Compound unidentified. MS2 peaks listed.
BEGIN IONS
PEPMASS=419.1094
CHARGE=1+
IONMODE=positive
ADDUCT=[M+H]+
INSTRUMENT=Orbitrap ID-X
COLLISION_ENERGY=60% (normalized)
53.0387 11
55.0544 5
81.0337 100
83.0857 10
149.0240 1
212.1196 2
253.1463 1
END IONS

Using [M+H]+, the arithmetic 419.1094 - 1.0073 gives 418.1021 Da for M.
Of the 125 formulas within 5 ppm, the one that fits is C20H22N2O4S2 (+0.1 ppm, RDBE 11).
Can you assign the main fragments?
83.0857 C6H11+, loss of C14H12N2O4S2
81.0337 C5H5O+, loss of C15H18N2O3S2
55.0544 C4H7+, loss of C16H16N2O4S2
53.0387 C4H5+, loss of C16H18N2O4S2
Compound: CS(=O)(=O)c1ccc2nc(N(Cc3ccco3)C(=O)C3CCCCC3)sc2c1; Formula: C20H22N2O4S2
